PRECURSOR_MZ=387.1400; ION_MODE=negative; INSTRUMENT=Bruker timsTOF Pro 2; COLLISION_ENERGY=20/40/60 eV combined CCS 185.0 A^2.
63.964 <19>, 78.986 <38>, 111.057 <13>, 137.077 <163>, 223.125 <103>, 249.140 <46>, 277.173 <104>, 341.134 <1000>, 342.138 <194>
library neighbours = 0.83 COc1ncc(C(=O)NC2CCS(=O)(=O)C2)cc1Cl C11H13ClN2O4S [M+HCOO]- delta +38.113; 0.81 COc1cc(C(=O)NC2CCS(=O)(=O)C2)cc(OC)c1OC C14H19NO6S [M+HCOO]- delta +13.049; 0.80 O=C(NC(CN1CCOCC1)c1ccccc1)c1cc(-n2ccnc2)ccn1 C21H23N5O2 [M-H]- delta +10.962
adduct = [M+HCOO]-
candidate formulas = C16H23FN2O3S (+1.3 ppm), C14H23ClN6S (+7.2 ppm), C21H23ClO2 (+9.2 ppm); 63 CHNOPSFCl formulas within 10 ppm
formula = C16H23FN2O3S
precursor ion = C17H24FN2O5S-
smiles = CCC(C(=O)NCCN1CCS(=O)(=O)CC1)c1ccc(F)cc1
